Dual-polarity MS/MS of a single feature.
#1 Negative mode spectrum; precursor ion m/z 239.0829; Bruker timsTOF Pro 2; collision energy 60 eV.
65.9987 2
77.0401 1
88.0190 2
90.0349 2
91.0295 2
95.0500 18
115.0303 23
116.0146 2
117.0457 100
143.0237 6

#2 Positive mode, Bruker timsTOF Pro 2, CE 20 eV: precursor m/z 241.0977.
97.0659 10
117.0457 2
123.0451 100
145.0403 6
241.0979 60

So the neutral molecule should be 240.0902 from 239.0829 as [M-H]-; 240.0904 from 241.0977 as [M+H]+.
formula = C14H12N2O2
fragments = from the [M+H]+ precursor, 145.0403 C8H5N2O+, 123.0451 C7H7O2+, 97.0659 C6H9O+
smiles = CCc1ccc(C(=O)Nc2ccc(C#N)cc2)o1
name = N-(4-cyanophenyl)-5-ethylfuran-2-carboxamide
